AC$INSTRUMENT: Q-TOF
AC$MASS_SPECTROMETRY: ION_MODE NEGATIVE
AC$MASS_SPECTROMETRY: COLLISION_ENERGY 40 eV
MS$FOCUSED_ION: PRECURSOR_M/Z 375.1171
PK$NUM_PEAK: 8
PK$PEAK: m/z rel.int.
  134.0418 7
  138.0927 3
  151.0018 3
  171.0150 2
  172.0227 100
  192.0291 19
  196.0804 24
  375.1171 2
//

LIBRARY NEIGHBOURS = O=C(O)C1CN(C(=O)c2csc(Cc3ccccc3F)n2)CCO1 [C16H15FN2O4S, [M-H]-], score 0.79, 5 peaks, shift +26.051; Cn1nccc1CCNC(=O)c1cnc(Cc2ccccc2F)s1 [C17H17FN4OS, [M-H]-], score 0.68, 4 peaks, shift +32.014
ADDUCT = [M-H]-
CANDIDATE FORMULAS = C30H16 (-2.2 ppm), C15H20N8S2 (-2.3 ppm), C19H21FN2O3S (-3.5 ppm), C15H14F2N8O2 (+9.6 ppm); 129 CHNOPSFCl formulas within 10 ppm
FORMULA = C19H21FN2O3S
FRAGMENTS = 192.0291 C10H7FNS-, 172.0227 C10H6NS-, 138.0927 C8H12NO-
SMILES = O=C(O)CCC1CCCCN1C(=O)c1csc(Cc2ccccc2F)n1
